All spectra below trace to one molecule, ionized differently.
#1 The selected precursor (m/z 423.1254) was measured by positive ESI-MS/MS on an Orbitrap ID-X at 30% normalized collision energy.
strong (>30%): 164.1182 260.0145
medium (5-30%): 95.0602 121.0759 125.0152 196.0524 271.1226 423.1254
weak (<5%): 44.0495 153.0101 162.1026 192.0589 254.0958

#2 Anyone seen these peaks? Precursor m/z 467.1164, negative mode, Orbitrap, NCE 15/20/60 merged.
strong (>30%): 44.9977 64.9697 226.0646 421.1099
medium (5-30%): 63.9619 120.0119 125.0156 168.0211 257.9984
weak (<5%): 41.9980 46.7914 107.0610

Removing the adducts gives 422.1181 from 423.1254 as [M+H]+; 422.1182 from 467.1164 as [M+HCOO]-.
{"formula": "C19H23ClN4O3S", "fragments": "from the [M+H]+ precursor, 271.1226 C11H19N4O2S+; 260.0145 C10H11ClNO3S+; 196.0524 C10H11ClNO+; 164.1182 C9H14N3+; 125.0152 C7H6Cl+", "smiles": "O=C(Cc1ccccc1Cl)NCCS(=O)(=O)N1CCN(c2ccccn2)CC1"}
